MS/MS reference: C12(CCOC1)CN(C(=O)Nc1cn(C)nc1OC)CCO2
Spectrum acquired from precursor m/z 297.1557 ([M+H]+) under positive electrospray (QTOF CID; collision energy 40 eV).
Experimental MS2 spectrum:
over 30%: 74.0611, 83.0502, 114.0919, 126.0669, 144.1026, 154.0617
5 to 30%: 70.0299, 82.0662, 94.0653, 96.0817, 108.0812, 126.0922, 139.0384
up to 5%: 79.0557, 81.0582, 93.0576, 98.0604, 98.0973, 100.0763, 122.0362
